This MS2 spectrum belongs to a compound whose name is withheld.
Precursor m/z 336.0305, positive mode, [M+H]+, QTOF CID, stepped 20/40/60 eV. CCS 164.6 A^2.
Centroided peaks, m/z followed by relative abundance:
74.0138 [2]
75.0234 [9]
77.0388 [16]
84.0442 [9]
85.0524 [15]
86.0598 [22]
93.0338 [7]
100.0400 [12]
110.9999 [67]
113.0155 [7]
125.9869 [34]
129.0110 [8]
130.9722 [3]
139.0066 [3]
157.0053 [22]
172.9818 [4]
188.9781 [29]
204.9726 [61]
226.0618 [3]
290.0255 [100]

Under [M+H]+, neutral M equals 336.0305 - 1.0073 = 335.0232 Da.
Q: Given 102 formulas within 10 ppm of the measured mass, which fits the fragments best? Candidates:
C10H8ClF2N5O4 -0.2 ppm, 100%
C9H8F2N5O5P +0.3 ppm, 100%
C12H14ClNO6S +0.6 ppm, 100%
C10H13N3O6S2 -4.0 ppm, 100%
In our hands C12H14ClNO6S and C10H13N3O6S2 covered the product ions equally; we went with C12H14ClNO6S (+0.6 ppm, RDBE 6).
Candidate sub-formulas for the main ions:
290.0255 C11H13ClNO4S+, loss of formic acid (or H2O + CO) (CH2O2)
204.9726 C7H6ClO3S+, loss of C5H9NO3
188.9781 C7H6ClO2S+, loss of C5H9NO4
110.9999 C6H4Cl+, loss of C6H11NO6S
86.0598 C4H8NO+, loss of C8H7ClO5S
85.0524 C4H7NO+, loss of C8H8ClO5S
77.0388 C6H5+, loss of C6H10ClNO6S; phenyl
Likely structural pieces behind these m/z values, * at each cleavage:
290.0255 *C1COCCN1S(=O)(=O)c1ccc(Cl)cc1OC
204.9726 *S(=O)(=O)c1ccc(Cl)cc1OC
110.9999 *c1ccc(Cl)cc1*
86.0598 *C1COCCN1*
Taken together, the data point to COc1cc(Cl)ccc1S(=O)(=O)N1CCOCC1C(=O)O (C12H14ClNO6S).
